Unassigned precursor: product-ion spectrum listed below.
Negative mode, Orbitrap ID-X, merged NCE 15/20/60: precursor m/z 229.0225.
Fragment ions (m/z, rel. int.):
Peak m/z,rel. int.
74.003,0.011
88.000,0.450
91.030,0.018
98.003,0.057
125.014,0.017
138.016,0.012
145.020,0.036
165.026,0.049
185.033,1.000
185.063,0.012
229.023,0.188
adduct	[M-H]-
neutral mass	230.0303
formula	C9H5F3N2O2
rdbe	7
smiles	O=C(O)c1ccc2nc(C(F)(F)F)cn2c1
name	2-(trifluoromethyl)imidazo[1,2-a]pyridine-6-carboxylic acid
